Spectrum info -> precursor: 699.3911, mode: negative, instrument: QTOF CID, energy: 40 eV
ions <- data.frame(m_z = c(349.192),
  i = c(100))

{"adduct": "[2M-H]-", "formula": "C22H26N2O2"}
